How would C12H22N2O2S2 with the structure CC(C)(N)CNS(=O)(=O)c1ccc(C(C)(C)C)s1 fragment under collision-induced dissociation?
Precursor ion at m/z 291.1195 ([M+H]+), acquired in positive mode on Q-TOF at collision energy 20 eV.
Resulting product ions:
Abundant (30-100%): m/z 203.0201 [C8H11O2S2+],274.0937 [C12H20NO2S2+]
Less abundant (5-30%): m/z 291.1204 [C12H23N2O2S2+],151.0542,181.1050,210.1317
Low abundance (0-5%): m/z 193.1051,187.0251 [C8H11OS2+],218.0312 [C8H12NO2S2+]
